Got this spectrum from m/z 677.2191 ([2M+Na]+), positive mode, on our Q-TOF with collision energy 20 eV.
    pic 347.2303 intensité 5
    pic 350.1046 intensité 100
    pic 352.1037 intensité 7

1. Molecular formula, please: C15H21NO5S
